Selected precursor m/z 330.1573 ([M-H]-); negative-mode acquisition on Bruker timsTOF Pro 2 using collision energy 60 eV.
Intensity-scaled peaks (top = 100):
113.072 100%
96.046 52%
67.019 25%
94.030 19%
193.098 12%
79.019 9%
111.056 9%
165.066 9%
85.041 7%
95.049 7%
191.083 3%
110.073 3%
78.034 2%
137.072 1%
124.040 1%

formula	C16H21N5O3
groups	amide, urea, pyrrolidine, furan, pyrazole
smiles	N(Cc1ccco1)C(=O)C1CCCN1C(=O)Nc1cc(C)nn1C
